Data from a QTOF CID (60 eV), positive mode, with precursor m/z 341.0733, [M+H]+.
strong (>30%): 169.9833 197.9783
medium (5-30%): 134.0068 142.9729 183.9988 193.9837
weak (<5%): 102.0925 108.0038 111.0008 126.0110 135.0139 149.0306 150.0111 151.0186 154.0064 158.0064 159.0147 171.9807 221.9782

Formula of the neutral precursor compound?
C15H17ClN2O3S
Which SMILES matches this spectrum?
CC1COCCN1C(=O)CC1Sc2ccc(Cl)cc2NC1=O
